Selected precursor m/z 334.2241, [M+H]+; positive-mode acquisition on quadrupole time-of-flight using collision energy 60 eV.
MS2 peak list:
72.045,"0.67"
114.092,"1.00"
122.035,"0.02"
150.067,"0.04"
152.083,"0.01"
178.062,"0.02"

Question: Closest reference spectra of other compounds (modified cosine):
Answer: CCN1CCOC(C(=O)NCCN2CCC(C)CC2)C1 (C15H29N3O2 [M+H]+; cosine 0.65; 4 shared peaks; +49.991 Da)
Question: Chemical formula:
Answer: C17H27N5O2
Question: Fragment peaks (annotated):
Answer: 150.067 C7H8N3O+; 114.092 C6H12NO+; 72.045 C3H6NO+
Question: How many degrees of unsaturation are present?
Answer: 7
Question: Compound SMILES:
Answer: CN(C)C(=O)CCCn1ccc(NC(=O)N2CC3C(C2)C3(C)C)n1
